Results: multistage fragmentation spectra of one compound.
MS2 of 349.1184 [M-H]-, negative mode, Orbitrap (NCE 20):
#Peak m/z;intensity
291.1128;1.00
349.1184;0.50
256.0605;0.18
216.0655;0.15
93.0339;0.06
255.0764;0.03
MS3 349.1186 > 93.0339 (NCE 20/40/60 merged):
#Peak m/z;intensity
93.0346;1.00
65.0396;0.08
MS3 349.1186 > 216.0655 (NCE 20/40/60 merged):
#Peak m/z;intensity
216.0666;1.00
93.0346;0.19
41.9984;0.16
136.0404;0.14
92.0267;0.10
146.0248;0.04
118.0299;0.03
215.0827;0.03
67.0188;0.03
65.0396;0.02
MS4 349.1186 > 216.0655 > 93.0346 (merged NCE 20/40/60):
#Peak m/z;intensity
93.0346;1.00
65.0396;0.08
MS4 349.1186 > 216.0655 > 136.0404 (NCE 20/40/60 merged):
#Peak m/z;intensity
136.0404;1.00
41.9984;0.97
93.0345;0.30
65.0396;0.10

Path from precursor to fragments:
C20H17N2O4- -(C14H12N2O3)-> C6H5O-
{"formula": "C20H18N2O4", "smiles": "O=C(COc1ccccc1)Nc1cccc(C(=O)NCc2ccco2)c1"}
